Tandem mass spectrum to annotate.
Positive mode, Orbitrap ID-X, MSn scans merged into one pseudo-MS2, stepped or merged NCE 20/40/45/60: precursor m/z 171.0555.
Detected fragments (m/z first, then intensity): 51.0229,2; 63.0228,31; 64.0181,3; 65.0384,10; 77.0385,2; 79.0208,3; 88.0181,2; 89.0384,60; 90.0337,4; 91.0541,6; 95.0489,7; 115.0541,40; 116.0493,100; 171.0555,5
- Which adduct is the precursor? [M+H-H2O]+
- What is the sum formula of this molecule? C10H8N2O2
- Proposed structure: O=C(O)c1cc(-c2ccccc2)n[nH]1
